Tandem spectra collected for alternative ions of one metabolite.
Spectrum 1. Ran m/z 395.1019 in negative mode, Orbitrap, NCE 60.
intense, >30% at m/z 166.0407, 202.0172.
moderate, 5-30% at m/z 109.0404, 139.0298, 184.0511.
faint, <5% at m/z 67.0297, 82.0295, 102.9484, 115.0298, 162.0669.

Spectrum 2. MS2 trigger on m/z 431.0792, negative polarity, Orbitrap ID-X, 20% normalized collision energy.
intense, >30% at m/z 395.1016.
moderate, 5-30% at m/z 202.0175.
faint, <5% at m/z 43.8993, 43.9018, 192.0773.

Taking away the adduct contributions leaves 396.1092 from 395.1019 as [M-H]-, 396.1098 from 431.0792 as [M+Cl]-.
FORMULA: C19H17ClN6O2
FRAGMENTS: from the [M-H]- precursor, 202.0172 C10H5ClN3-, 166.0407 C10H4N3-, 162.0669 C8H8N3O-, 139.0298 C9H3N2-, 109.0404 C5H5N2O-
SMILES: CC(=O)c1cc(C(=O)NC(C)Cn2ccc(-c3ccc(C#N)c(Cl)c3)n2)[nH]n1
